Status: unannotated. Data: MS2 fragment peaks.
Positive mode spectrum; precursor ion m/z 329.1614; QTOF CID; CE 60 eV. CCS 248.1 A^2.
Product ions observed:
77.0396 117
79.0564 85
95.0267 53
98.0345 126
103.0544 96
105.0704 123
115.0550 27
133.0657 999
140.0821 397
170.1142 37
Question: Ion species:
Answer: [M+H]+
Question: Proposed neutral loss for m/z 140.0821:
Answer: C11H11NO2
Question: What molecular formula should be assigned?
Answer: C17H20N4O3
Question: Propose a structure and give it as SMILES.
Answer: O=C(Cc1ccc2c(c1)CCO2)N1CCCC(c2nc(=O)[nH][nH]2)C1
